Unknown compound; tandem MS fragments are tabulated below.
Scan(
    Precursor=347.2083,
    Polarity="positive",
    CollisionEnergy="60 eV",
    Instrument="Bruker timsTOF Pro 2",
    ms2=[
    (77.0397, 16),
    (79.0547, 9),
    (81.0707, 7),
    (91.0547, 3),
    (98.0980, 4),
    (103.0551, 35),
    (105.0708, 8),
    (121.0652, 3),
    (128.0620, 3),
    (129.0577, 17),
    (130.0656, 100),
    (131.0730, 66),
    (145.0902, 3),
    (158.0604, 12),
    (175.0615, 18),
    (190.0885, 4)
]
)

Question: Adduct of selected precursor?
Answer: [M+H]+
Question: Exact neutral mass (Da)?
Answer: 346.2005
Question: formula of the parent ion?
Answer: C18H27N4O3+
Question: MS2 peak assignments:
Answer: 131.0730 C9H9N+, 130.0656 C9H8N+, 129.0577 C9H7N+, 103.0551 C8H7+, 77.0397 C6H5+
Question: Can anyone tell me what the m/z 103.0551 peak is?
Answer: C8H7+
Question: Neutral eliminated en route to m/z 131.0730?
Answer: C9H18N3O3
Question: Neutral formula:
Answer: C18H26N4O3
Question: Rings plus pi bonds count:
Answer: 8
Question: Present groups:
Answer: ester; methoxy; primary amine; urea; pyridine
Question: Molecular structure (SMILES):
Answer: COC(=O)c1ccc(CNC(=O)NC2CCC(CN)C2)nc1C1CC1
Question: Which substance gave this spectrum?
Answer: methyl 6-[({[3-(aminomethyl)cyclopentyl]carbamoyl}amino)methyl]-2-cyclopropylpyridine-3-carboxylate
